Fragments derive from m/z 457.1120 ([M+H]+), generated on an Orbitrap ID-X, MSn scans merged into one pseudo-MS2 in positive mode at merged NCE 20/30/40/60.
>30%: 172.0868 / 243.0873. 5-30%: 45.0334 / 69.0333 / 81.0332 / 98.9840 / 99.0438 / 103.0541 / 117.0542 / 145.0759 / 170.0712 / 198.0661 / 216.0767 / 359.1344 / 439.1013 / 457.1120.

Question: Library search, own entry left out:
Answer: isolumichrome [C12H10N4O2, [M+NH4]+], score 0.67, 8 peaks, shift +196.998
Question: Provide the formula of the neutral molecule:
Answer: C17H21N4O9P
Question: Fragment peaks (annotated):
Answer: 439.1013 C17H20N4O8P+, 359.1344 C17H19N4O5+, 243.0873 C12H11N4O2+, 117.0542 C5H9O3+, 99.0438 C5H7O2+, 98.9840 H4O4P+, 81.0332 C5H5O+, 69.0333 C4H5O+
Question: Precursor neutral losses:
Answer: H2O (water) to 439.1013, H3O4P (phosphoric acid) to 359.1344
Question: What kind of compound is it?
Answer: Flavin nucleotides
Question: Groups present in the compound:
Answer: alcohol; phosphate; benzene ring; pyrimidine
Question: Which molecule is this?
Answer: flavin mononucleotide
Question: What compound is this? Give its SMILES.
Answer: Cc1cc2nc3c(=O)[nH]c(=O)nc-3n(CC(O)C(O)C(O)COP(=O)(O)O)c2cc1C
Question: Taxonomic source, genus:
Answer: Homo
